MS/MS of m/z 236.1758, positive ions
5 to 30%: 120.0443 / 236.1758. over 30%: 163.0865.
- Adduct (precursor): [M+H]+
- Top-ranked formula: C13H21N3O
- Which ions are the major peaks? 163.0865 C9H11N2O+, 120.0443 C7H6NO+
- How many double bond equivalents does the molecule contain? 5
- What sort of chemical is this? Benzoic acids and derivatives
- Functional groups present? amide, tertiary amine, aniline nitrogen, benzene ring
- What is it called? Procainamide
- Structural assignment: CCN(CC)CCNC(=O)c1ccc(N)cc1
- Which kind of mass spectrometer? Orbitrap ID-X
- Which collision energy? 20% (normalized)
